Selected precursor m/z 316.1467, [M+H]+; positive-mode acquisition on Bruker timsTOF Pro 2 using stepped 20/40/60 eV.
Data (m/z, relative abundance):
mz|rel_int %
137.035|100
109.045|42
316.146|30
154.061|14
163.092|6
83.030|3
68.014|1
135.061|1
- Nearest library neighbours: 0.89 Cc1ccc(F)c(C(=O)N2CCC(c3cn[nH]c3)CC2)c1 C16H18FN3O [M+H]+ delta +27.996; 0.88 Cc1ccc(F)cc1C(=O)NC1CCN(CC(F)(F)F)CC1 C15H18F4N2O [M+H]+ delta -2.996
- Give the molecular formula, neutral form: C17H18FN3O2
- Major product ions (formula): 163.092 C11H12F+, 154.061 C6H8N3O2+, 137.035 C6H5N2O2+, 109.045 C7H6F+
- Signature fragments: 109.045 = fluorobenzyl
- Name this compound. N-{[1-(3-fluorophenyl)cyclobutyl]methyl}-2H,3H-pyrazolo[3,2-b][1,3]oxazole-6-carboxamide
- Molecular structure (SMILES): c1ccc(C2(CNC(=O)c3cc4n(n3)CCO4)CCC2)cc1F
